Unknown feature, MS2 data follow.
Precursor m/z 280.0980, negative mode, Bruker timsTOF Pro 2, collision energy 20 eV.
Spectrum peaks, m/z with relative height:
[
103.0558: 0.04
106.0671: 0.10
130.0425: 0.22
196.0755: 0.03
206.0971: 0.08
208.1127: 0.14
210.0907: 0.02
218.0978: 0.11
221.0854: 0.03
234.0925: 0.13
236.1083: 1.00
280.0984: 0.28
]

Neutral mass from [M-H]-: 280.0980 + 1.0073 = 281.1053 Da.
My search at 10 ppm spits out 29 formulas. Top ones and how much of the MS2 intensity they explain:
C8H17FN5O3P -0.1 ppm, 100%
C17H15NO3 +0.3 ppm, 100%
C8H20N5O2PS -8.0 ppm, 100%
Tie-break: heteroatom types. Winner C17H15NO3 (+0.3 ppm, RDBE 11); runner-up C8H17FN5O3P needs more element kinds.
The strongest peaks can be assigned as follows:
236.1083 C16H14NO-, loss of carbon dioxide (CO2)
234.0925 C16H12NO-, loss of formic acid (or H2O + CO) (CH2O2)
218.0978 C16H12N-, loss of CH2O3
208.1127 C15H14N-, loss of C2O3
206.0971 C15H12N-, loss of C2H2O3
130.0425 C9H6O-, loss of C8H8NO2
106.0671 C7H8N-, loss of C10H6O3
103.0558 C8H7-, loss of C9H7NO3
Likely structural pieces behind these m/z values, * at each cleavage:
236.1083 *c1cc(NC(=O)C2Cc3ccccc32)ccc1C
234.0925 *c1cc(NC(=O)C2Cc3ccccc32)ccc1C
130.0425 *C(=O)C1Cc2ccccc21
106.0671 *Nc1ccc(C)c(*)c1
Conclusion: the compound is Cc1ccc(NC(=O)C2Cc3ccccc32)cc1C(=O)O, formula C17H15NO3.
